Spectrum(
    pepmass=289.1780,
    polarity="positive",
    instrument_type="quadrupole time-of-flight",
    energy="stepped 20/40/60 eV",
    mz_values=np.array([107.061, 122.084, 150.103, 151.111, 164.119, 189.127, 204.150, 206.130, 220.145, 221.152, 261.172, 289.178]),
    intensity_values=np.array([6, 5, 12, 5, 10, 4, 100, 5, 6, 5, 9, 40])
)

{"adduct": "[M+H]+", "formula": "C14H20N6O", "smiles": "Cc1nc(CC)cc(N2CCC(O)(Cn3ccnn3)C2)n1"}
